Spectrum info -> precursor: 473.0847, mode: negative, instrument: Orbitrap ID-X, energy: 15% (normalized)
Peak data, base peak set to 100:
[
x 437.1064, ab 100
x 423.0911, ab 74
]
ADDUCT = [M+Cl]-
CANDIDATE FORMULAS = C23H12F2N8 (0.0 ppm), C19H17F3N4O5 (+0.4 ppm), C18H18N10S2 (-1.0 ppm), C14H21ClF2N8O2S (-2.7 ppm), C19H21Cl2FN6O (+3.4 ppm); 145 CHNOPSFCl formulas within 5 ppm
FORMULA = C19H17F3N4O5
FRAGMENTS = 437.1064 C19H16F3N4O5-, 423.0911 C18H14F3N4O5-
RDBE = 12
SMILES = COc1c(C)cnc2c1c(=O)n(CC(=O)Nc1ccc(OC(F)(F)F)cc1)c(=O)n2C
